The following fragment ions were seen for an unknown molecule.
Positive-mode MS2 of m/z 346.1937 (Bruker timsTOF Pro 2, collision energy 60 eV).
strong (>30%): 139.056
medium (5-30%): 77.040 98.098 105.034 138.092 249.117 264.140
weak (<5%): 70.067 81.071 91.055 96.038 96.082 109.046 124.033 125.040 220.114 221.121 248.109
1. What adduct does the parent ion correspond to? [M+H]+
2. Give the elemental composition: C19H24FN3O2
3. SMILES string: COc1ccc(CC(=O)N2CCCCC2Cn2cc(C)cn2)cc1F
